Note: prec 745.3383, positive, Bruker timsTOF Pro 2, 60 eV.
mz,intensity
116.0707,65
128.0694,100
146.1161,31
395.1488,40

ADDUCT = [2M+H]+
FORMULA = C18H23F3N2O3
FRAGMENTS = 146.1161 C7H16NO2+; 128.0694 C6H10NO2+; 116.0707 C5H10NO2+
SMILES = C1C(COC)OC(C)CN1C(=O)NC1CC1c1ccccc1C(F)(F)F
NAME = 2-(methoxymethyl)-6-methyl-N-{2-[2-(trifluoromethyl)phenyl]cyclopropyl}morpholine-4-carboxamide
